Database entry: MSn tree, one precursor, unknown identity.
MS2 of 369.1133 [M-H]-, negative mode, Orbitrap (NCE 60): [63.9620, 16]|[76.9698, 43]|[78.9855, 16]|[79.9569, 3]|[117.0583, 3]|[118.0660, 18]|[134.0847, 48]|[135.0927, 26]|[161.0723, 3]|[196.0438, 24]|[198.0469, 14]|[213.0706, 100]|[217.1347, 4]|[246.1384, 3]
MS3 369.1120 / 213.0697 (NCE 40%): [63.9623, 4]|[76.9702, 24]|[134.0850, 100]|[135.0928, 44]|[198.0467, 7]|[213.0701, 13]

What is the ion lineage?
C16H21N2O6S-, minus C7H8O4 gives C9H13N2O2S-
1. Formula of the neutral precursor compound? C16H22N2O6S
2. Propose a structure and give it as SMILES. CC(NC(=O)C1(C(=O)O)CCOCC1)c1cccc(NS(C)(=O)=O)c1
